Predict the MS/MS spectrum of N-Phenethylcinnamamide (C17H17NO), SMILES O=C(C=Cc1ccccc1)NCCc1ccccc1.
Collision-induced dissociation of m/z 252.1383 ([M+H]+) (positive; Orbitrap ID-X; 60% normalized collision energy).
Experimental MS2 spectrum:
mz <- c(77.0383, 79.0539, 95.0488, 103.0539, 105.0695, 131.0489)
I <- c(5, 25, 12, 100, 73, 17)
assignment <- c("C6H5+", "C6H7+", NA, "C8H7+", "C8H9+", "C9H7O+")
